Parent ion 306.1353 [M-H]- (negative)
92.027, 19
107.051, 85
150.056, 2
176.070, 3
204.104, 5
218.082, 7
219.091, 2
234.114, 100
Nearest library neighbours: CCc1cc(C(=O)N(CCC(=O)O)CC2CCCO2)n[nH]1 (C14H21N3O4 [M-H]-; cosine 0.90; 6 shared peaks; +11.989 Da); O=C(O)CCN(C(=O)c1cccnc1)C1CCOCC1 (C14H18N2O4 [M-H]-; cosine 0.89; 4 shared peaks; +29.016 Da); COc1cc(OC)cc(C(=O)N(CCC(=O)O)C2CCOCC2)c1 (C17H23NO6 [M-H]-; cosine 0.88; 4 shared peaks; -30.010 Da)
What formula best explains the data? C16H21NO5
Q: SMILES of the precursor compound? COc1cccc(C(=O)N(CCC(=O)O)C2CCOCC2)c1
Instrument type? Bruker timsTOF Pro 2
Collision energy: 40 eV
Collision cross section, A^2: 173.7
